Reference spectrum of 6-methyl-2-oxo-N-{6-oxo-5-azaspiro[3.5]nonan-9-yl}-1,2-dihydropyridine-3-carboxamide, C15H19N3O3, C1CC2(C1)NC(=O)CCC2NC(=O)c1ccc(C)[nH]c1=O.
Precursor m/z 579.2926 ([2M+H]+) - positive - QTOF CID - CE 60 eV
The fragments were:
      m/z Intensity
===================
   82.065         4
   94.066         5
   95.085         6
  110.096         4
  136.040        87
  138.092       100
  153.065        10
  272.139        46
